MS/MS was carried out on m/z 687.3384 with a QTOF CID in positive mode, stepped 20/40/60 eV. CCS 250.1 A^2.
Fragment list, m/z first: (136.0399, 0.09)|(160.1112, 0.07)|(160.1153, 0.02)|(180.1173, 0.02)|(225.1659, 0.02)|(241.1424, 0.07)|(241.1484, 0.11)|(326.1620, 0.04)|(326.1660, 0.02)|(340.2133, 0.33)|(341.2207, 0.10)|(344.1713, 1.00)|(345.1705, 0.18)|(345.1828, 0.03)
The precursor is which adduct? [2M+H]+. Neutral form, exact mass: 343.1644. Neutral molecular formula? C17H21N5O3. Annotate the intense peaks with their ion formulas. 344.1713 C17H22N5O3+, 326.1620 C17H20N5O2+, 136.0399 C7H6NO2+. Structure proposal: COc1cccnc1C(=O)N1CCC(c2cc(O)nc(N(C)C)n2)C1. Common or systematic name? 2-(dimethylamino)-6-[1-(3-methoxypyridine-2-carbonyl)pyrrolidin-3-yl]pyrimidin-4-ol.
